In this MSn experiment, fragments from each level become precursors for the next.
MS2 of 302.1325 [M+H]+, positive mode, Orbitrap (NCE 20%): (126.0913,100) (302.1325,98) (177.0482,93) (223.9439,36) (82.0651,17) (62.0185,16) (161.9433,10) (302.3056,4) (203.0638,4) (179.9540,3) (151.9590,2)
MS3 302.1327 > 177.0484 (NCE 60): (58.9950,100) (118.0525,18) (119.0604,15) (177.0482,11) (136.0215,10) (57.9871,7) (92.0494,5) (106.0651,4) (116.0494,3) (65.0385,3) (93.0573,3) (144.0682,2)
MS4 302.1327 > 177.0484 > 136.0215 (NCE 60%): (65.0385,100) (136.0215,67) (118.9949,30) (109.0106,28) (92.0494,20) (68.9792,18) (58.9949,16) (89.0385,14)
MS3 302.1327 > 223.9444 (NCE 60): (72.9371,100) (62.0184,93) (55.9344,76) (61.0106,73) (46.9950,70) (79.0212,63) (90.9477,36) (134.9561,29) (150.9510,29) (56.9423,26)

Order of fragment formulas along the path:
C16H20N3OS+ -(C7H11NO)-> C9H9N2S+ -(C2H3N)-> C7H6NS+
Question: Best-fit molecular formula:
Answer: C16H19N3OS
Question: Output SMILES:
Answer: O=C(CCC1CCNC1)Nc1ccc(-c2nccs2)cc1
